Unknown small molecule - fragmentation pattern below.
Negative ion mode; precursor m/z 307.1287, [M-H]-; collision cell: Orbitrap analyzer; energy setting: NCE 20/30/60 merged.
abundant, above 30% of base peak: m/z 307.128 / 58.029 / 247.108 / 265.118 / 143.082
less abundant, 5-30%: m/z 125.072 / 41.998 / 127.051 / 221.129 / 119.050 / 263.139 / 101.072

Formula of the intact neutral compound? C15H20N2O5
Compound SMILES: CC(=O)NC(CCC(=O)O)C(=O)NCCc1ccc(O)cc1
